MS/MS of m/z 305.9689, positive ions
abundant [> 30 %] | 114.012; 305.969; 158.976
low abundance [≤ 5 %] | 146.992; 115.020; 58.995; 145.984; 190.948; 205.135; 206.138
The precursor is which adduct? [M+H]+
Candidate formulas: C10H9Cl2N3S2 (+0.4 ppm), C15H3Cl2F2N (+1.8 ppm), C8H11Cl2FNO2PS (+2.3 ppm); 26 CHNOPSFCl formulas within 5 ppm
Give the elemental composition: C10H9Cl2N3S2
Annotated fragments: 158.976 C7H5Cl2+, 146.992 C3H5N3S2+, 114.012 C3H4N3S+
Identify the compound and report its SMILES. Nc1nnc(CSCc2ccc(Cl)cc2Cl)s1
MS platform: Orbitrap ID-X
Energy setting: 20% (normalized)
